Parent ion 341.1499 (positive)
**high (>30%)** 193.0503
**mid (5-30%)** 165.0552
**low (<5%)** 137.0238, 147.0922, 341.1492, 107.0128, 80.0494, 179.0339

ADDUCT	[M+H]+
FORMULA	C19H20N2O4
FRAGMENTS	193.0503 C10H9O4+, 165.0552 C9H9O3+, 147.0922 C9H11N2+, 137.0238 C7H5O3+
SMILES	COc1cc(C(=O)N2CCCC2c2ccncc2)cc2c1OCCO2
INSTRUMENT	Bruker timsTOF Pro 2
COLLISION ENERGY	40 eV
CCS	190.3
